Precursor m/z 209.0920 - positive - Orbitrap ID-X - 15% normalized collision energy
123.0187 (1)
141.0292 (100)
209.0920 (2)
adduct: [M+H]+
neutral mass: 208.0848
candidate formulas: C10H12N2O3 (-0.3 ppm), C8H14F2N2S (+0.7 ppm), C5H13ClN6O (+3.8 ppm)
formula: C10H12N2O3
precursor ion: C10H13N2O3+
smiles: O=C(O)c1ccc(OC2CCCC2)nn1
name: 6-(Cyclopentyloxy)pyridazine-3-carboxylic acid
